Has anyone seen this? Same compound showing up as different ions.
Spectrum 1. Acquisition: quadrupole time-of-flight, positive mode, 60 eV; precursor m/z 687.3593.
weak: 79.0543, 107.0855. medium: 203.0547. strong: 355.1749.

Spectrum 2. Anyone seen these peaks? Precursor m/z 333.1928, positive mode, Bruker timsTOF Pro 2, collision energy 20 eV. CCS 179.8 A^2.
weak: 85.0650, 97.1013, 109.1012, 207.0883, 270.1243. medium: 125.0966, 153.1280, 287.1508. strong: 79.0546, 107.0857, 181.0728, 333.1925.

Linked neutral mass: 332.1850 from 687.3593 as [2M+Na]+; 332.1855 from 333.1928 as [M+H]+
formula	C17H24N4O3
fragments	from the [2M+Na]+ precursor, 355.1749 C17H24N4NaO3+, 107.0855 C8H11+, 79.0543 C6H7+
name	6-({3-ethoxyspiro[3.4]octan-1-yl}amino)-1,3-dimethyl-2,4-dioxo-1,2,3,4-tetrahydropyrimidine-5-carbonitrile
smiles	CCOC1CC(Nc2c(C#N)c(=O)n(C)c(=O)n2C)C12CCCC2
